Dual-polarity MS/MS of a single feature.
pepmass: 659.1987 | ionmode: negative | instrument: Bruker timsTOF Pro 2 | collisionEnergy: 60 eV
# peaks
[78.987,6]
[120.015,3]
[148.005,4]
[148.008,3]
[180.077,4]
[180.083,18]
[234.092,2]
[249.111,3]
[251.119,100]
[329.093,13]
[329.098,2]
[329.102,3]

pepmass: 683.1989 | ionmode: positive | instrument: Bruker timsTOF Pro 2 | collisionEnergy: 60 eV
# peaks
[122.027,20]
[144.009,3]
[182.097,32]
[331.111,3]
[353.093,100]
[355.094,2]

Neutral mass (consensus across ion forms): 330.1030 from 659.1987 as [2M-H]-; 330.1048 from 683.1989 as [2M+Na]+
Which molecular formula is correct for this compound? C17H18N2O3S
Annotate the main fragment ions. from the [2M-H]- precursor, 251.119 C16H15N2O-, 180.083 C13H10N-, 148.008 C4H6NO3S-, 78.987 CH3O2S-
Best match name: N-(9H-fluoren-2-yl)-2-methanesulfonamidopropanamide
Give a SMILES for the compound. CC(NS(C)(=O)=O)C(=O)Nc1ccc2c(c1)Cc1ccccc1-2
